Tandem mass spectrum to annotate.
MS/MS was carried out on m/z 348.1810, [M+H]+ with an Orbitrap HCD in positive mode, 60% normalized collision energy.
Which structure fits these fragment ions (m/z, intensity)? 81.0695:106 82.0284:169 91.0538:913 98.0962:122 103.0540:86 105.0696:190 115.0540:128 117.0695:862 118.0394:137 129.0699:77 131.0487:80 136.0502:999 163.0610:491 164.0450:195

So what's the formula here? C20H21N5O
Annotation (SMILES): CC1CCC(c2ccccc2)N(C(=O)c2cccc(-n3cncn3)n2)C1
